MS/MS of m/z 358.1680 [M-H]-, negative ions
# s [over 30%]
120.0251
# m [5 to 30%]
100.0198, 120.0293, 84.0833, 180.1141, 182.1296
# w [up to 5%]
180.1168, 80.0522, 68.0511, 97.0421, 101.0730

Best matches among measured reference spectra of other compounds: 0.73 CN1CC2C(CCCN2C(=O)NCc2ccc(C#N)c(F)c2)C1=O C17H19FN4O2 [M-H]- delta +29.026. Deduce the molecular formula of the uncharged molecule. C18H22FN5O2. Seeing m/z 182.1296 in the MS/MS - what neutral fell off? C9H5FN2O. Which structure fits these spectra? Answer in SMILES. CC(C)N1C(=O)NC2CN(C(=O)NCc3ccc(C#N)c(F)c3)CCC21. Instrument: Bruker timsTOF Pro 2. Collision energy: 60 eV. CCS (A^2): 187.3.
